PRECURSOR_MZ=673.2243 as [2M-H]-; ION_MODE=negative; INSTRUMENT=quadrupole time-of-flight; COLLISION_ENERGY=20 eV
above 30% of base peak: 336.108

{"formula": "C15H14F3N5O", "precursor_ion": "C30H27F6N10O2-", "rdbe": "10"}
